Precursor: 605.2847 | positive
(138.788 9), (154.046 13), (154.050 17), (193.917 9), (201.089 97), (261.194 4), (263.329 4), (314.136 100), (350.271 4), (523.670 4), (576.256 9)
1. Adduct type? [2M+Na]+
2. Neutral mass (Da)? 291.1471
3. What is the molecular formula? C16H21NO4
4. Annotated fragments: 314.136 C16H21NNaO4+, 154.050 C7H8NO3+, 154.046 C5H9NNaO3+
5. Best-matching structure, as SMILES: Cc1ccc(CCC(=O)N2CCOCC2C(=O)O)c(C)c1
6. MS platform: Bruker timsTOF Pro 2
7. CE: 60 eV
8. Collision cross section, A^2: 222.9
